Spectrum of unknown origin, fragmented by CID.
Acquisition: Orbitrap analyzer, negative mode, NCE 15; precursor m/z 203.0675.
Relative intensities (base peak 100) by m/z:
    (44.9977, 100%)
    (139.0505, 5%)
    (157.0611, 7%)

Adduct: [M+HCOO]-
Formula: C6H10N2O3
Smiles: NC(=O)CN1CC(O)CC1=O
Name: oxiracetam
